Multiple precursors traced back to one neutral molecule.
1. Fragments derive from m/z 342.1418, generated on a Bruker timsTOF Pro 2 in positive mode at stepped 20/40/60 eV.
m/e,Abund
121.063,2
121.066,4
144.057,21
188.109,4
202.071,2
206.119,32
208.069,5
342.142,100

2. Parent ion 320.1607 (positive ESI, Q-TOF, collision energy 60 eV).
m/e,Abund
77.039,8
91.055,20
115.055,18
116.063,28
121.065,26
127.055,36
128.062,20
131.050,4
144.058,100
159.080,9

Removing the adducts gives 319.1526 from 342.1418 as [M+Na]+, 319.1534 from 320.1607 as [M+H]+.
Neutral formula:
C16H21N3O4
Assign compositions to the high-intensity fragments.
from the [M+Na]+ precursor, 208.069 C7H11N3NaO3+, 206.119 C12H16NO2+, 121.066 C8H9O+
Name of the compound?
1-{[3-(methoxymethyl)-1,2,4-oxadiazol-5-yl]methyl}-5-(3-methoxyphenyl)pyrrolidin-3-ol
Proposed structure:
COCc1noc(CN2CC(O)CC2c2cccc(OC)c2)n1
